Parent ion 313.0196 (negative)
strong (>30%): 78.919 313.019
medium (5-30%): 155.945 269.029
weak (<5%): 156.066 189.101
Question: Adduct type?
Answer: [M-H]-
Question: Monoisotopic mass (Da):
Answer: 314.0266
Question: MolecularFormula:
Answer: C12H15BrN2O3
Question: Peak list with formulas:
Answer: 269.029 C11H14BrN2O-, 155.945 C5H3BrN-, 78.919 Br-
Question: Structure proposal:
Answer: CC(C)CC(NC(=O)c1ccncc1Br)C(=O)O
Question: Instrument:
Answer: Bruker timsTOF Pro 2
Question: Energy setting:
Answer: 20 eV
Question: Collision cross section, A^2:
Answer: 164.6
